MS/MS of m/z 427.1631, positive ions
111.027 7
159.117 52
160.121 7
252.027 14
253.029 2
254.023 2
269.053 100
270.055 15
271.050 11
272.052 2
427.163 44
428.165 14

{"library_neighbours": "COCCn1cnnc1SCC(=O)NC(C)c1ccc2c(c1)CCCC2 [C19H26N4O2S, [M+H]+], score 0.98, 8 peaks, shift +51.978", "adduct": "[M+H]+", "formula": "C22H26N4OS2", "fragments": "269.053 C10H13N4OS2+; 252.027 C10H10N3OS2+; 159.117 C12H15+; 111.027 C6H7S+", "smiles": "c1(C(C)NC(=O)CSc2nncn2CCc2cccs2)ccc2c(c1)CCCC2", "instrument": "Bruker timsTOF Pro 2", "collision_energy": "20 eV", "ccs": "208.6"}
